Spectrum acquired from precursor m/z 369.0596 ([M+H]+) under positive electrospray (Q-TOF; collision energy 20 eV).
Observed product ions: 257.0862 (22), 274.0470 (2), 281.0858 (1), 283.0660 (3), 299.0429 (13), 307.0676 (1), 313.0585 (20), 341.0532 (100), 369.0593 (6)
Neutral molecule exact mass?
368.0514
Precursor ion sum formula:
C16H13N6OS2+
Formula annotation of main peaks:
283.0660 C14H11N4OS+; 257.0862 C13H13N4S+
Peak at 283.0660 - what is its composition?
C14H11N4OS+
Lost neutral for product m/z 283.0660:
C2H2N2S
Formula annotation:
C16H12N6OS2
RDBE:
14
What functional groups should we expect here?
amide; benzene ring; imidazole; thiazole
What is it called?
N-[5-(1-methyl-1H-imidazol-2-yl)-4-phenyl-1,3-thiazol-2-yl]-1,2,3-thiadiazole-5-carboxamide
What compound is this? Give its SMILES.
Cn1ccnc1-c1sc(NC(=O)c2cnns2)nc1-c1ccccc1
